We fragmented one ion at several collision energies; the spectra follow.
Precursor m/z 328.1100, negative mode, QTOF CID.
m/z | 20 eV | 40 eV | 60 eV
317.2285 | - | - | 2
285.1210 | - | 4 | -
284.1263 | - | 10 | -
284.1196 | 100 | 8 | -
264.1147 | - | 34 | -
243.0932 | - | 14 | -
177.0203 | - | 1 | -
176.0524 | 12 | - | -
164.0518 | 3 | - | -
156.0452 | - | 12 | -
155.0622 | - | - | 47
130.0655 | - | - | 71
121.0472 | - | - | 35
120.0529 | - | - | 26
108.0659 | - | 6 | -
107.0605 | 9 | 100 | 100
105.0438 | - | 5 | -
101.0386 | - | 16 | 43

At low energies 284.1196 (C16H15FN3O-) dominates the spectrum; 107.0605 (C6H7N2-) does so at high energies.
Question: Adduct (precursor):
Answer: [M-H]-
Question: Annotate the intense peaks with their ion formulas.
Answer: 284.1196 C16H15FN3O-, 264.1147 C16H14N3O-, 176.0524 C10H7FNO-, 156.0452 C10H6NO-, 130.0655 C9H8N-, 121.0472 C8H6F-, 107.0605 C6H7N2-, 101.0386 C8H5-
Question: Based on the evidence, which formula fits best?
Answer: C17H16FN3O3
Question: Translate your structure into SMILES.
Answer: c12cc(F)c(C(=O)O)cc1CN(C(=O)c1cnc(C)nc1C)CC2
